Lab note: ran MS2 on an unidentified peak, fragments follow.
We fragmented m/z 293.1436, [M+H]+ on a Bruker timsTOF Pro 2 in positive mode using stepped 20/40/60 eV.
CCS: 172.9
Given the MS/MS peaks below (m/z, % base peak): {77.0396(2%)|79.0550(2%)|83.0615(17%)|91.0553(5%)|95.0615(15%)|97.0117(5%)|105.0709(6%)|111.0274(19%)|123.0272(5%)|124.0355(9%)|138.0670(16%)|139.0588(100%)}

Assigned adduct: [M+H]+. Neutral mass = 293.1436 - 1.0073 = 292.1363 Da.
formula_candidates=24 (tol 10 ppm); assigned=C14H20N4OS; error=+1.9 ppm; rdbe=7
Explaining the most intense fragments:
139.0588 C8H11S+, loss of C6H10N4O
138.0670 C6H8N3O+, loss of C8H13NS
124.0355 C7H8S+, loss of C7H13N4O
123.0272 C7H7S+, loss of C7H14N4O
111.0274 C6H7S+, loss of C8H14N4O
97.0117 C5H5S+, loss of C9H16N4O
95.0615 C5H7N2+, loss of C9H14N2OS
83.0615 C4H7N2+, loss of C10H14N2OS
Record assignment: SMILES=Cc1cc(C(C)NC(=O)NCc2c[nH]nc2C)c(C)s1; formula=C14H20N4OS
